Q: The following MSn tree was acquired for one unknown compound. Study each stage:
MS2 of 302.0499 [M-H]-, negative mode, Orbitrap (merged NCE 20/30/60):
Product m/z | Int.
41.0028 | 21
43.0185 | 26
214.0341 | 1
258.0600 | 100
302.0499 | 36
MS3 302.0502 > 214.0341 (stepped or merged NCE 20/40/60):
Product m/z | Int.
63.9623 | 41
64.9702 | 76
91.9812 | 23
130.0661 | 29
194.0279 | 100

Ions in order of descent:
C12H13FNO5S- -(C3H4O3)-> C9H9FNO2S-
- Top-ranked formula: C12H14FNO5S
- Deduced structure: Cc1cccc(S(=O)(=O)N2CCOC(C(=O)O)C2)c1F
- Compound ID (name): 4-(2-fluoro-3-methylbenzenesulfonyl)morpholine-2-carboxylic acid
